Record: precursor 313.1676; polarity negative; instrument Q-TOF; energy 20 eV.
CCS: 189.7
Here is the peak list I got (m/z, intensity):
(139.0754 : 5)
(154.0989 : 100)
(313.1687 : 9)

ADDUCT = [M-H]-
CANDIDATE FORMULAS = C9H24ClFN8O (+1.0 ppm), C17H22N4O2 (+1.9 ppm), C14H28F2O3S (+6.9 ppm); 28 CHNOPSFCl formulas within 10 ppm
FORMULA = C17H22N4O2
FRAGMENTS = 154.0989 C7H12N3O-
RDBE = 9
SMILES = COCCc1cc(NC(=O)NC2Cc3ccccc3C2)n(C)n1
